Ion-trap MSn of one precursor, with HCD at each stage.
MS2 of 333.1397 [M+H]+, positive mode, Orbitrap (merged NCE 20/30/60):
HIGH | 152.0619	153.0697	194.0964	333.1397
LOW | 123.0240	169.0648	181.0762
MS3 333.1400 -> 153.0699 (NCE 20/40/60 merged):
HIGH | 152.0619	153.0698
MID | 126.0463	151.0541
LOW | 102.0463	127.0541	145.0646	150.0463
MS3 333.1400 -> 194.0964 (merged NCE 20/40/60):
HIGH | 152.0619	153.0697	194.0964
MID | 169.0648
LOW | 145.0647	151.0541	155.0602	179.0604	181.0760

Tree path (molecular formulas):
C21H18FN2O+ -(C9H9FN2O)-> C12H9+
C21H18FN2O+ -(C7H6FNO)-> C14H12N+
{"formula": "C21H17FN2O", "smiles": "c1(C(=O)NN=C(C)c2ccc(-c3ccccc3)cc2)cccc(F)c1"}
